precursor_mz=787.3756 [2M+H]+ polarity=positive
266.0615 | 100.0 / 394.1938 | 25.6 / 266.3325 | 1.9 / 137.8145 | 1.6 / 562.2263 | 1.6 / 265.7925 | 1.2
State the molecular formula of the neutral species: C23H24FN3O2. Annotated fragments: 266.0615 C16H9FNO2+. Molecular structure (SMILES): CNCC1CCCN(C(=O)c2ccccc2-c2ncc(-c3ccccc3F)o2)C1. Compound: [(1-{2-[5-(2-fluorophenyl)-1,3-oxazol-2-yl]benzoyl}piperidin-3-yl)methyl](methyl)amine. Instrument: Bruker timsTOF Pro 2. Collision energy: 60 eV. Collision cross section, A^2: 273.0.
